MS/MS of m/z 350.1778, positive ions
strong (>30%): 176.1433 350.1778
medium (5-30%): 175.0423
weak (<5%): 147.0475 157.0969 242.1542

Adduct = [M+H]+
Formula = C19H27NO3S
Precursor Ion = C19H28NO3S+
Fragments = 176.1433 C12H18N+; 175.0423 C7H11O3S+
Smiles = O=C(CC1CCCS(=O)(=O)C1)N1CCC(Cc2ccccc2)CC1
Instrument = Orbitrap ID-X
Collision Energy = NCE 20
